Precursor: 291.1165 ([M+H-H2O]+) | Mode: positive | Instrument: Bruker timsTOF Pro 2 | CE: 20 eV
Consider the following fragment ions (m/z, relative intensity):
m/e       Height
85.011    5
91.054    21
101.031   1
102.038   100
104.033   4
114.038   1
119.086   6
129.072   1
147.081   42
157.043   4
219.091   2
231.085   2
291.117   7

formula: C15H20N2O3S
fragments: 157.043 C6H9N2OS+; 147.081 C10H11O+; 119.086 C9H11+; 102.038 C4H8NS+; 91.054 C7H7+; 85.011 C4H5S+
diagnostic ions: 91.054 = benzyl/tropylium
rdbe: 7
smiles: C=CCOc1ccccc1CNC(=O)NC1CCS(=O)C1
